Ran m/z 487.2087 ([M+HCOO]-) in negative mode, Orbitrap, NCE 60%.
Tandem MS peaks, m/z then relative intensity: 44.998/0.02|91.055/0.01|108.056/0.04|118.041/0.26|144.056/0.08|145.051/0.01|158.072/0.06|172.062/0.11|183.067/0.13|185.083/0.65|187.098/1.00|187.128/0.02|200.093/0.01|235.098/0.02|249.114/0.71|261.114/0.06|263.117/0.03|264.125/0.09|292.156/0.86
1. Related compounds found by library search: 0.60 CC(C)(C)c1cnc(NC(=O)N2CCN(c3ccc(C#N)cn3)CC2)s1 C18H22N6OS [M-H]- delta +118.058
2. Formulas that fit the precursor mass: C17H30N8O4S (-1.3 ppm), C27H35ClOS (+1.8 ppm), C25H26N6O2 (-2.8 ppm); 68 CHNOPSFCl formulas within 5 ppm
3. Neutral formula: C25H26N6O2
4. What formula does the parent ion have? C26H27N6O4-
5. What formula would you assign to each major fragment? 158.072 C9H8N3-, 144.056 C8H6N3-, 118.041 C6H4N3-, 108.056 C5H6N3-
6. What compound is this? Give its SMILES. COc1ccc(NC(=O)N2CCC3(C2)Nc2cccnc2N=C3NCc2ccccc2)cc1
